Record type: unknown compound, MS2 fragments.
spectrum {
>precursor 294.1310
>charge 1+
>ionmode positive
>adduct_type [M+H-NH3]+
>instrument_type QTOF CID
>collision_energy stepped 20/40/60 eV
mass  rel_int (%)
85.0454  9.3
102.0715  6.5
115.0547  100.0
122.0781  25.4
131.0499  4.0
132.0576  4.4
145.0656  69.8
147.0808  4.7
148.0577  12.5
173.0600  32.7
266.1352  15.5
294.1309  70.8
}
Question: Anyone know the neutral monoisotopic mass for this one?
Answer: 310.1493
Question: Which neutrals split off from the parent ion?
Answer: CO (carbon monoxide) to 266.1352
Question: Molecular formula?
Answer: C16H20F2N2O2
Question: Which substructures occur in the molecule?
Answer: amide, methoxy, primary amine, benzene ring, piperidine
Question: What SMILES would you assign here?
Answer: COc1cccc2c1CCC2(N)C(=O)N1CCCC(F)(F)C1
